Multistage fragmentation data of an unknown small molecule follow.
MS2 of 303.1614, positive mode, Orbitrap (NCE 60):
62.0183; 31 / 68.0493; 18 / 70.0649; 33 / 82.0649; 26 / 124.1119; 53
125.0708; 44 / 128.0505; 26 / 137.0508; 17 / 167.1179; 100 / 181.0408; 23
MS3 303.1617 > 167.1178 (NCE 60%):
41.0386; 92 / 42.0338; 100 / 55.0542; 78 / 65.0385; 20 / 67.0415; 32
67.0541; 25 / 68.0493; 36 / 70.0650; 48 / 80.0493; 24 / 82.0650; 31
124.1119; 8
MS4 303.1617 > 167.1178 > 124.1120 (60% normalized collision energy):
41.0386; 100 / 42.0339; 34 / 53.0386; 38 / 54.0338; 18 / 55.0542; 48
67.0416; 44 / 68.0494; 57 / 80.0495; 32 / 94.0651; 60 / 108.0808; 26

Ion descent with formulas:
C16H20FN4O+ -(C7H5FN2)-> C9H15N2O+ -(CHNO)-> C8H14N+
ADDUCT: [M+H]+
FORMULA: C16H19FN4O
SMILES: CC1CN(C2CC2)CC1NC(=O)c1ncc2c(F)cccn12
